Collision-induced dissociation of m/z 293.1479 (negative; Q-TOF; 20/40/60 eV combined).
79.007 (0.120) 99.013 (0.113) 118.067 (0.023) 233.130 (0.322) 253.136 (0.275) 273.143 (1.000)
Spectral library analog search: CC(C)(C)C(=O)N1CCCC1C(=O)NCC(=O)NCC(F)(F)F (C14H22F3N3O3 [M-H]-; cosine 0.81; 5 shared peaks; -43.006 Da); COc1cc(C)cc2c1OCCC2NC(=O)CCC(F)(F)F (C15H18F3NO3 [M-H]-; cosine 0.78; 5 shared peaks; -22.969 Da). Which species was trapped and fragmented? [M-H]-. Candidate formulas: C13H21F3N2O2 (-1.1 ppm), C16H20F2N2O (+2.7 ppm), C6H18F4N8O (+4.1 ppm), C13H27ClN2OS (+6.5 ppm); 21 CHNOPSFCl formulas within 10 ppm. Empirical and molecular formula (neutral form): C13H21F3N2O2. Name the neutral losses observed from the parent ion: FH (hydrogen fluoride) to 273.143. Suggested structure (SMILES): O=C(CCC(F)(F)F)NC1CCCC1N1CCC(O)C1.
